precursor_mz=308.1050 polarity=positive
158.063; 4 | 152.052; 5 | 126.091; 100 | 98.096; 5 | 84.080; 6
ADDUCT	[M+H]+
NEUTRAL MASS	307.0991
CANDIDATE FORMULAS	C9H17F4N3O2S (-0.1 ppm), C14H20ClF2NS (+1.4 ppm), C13H19ClFNO4 (-3.1 ppm), C14H17N3O3S (-4.4 ppm); 24 CHNOPSFCl formulas within 5 ppm
FORMULA	C14H17N3O3S
FRAGMENTS	126.091 C7H12NO+, 98.096 C6H12N+, 84.080 C5H10N+
DIAGNOSTIC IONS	84.080 = tetrahydropyridinium (piperidine type)
SMILES	Cc1occc1-c1nnc(SCC2CCCN(C)C2=O)o1
NAME	1-methyl-3-({[5-(2-methylfuran-3-yl)-1,3,4-oxadiazol-2-yl]sulfanyl}methyl)piperidin-2-one
INSTRUMENT	Orbitrap ID-X
COLLISION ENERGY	30% (normalized)
